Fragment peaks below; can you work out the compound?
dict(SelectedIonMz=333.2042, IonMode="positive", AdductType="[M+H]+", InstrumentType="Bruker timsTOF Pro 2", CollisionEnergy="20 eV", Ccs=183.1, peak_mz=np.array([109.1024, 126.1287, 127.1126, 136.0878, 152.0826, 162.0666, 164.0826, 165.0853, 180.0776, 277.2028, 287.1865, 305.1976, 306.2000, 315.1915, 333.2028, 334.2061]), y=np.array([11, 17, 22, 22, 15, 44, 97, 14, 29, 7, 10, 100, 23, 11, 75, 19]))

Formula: C16H24N6O2
Smiles: Cc1c(C(=O)N2CCCC2(C)CCCO)nnn1-c1ccn(C)n1
